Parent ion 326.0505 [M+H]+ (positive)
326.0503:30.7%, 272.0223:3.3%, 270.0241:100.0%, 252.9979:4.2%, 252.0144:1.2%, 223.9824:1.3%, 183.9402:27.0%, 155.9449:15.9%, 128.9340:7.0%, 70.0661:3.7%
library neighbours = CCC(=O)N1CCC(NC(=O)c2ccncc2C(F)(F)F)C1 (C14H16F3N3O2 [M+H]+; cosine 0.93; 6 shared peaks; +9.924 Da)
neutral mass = 325.0426
formula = C13H16BrN3O2
precursor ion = C13H17BrN3O2+
smiles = CCC(=O)N1CCC(NC(=O)c2ccncc2Br)C1
name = 3-bromo-N-(1-propanoylpyrrolidin-3-yl)pyridine-4-carboxamide
instrument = Bruker timsTOF Pro 2
collision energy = stepped 20/40/60 eV
ccs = 165.7
